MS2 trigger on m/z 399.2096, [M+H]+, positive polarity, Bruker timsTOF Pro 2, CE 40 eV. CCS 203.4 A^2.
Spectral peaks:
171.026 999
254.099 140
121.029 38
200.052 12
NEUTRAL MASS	398.2017
CANDIDATE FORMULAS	C20H28F2N2O4 (+1.5 ppm), C14H29F2N6O3P (+4.1 ppm), C18H36FO4PS (-8.2 ppm); 82 CHNOPSFCl formulas within 10 ppm
FORMULA	C20H28F2N2O4
SMILES	CC(C)(C)OC(=O)CN(C)C1CCN(C(=O)c2ccc(OC(F)F)cc2)CC1
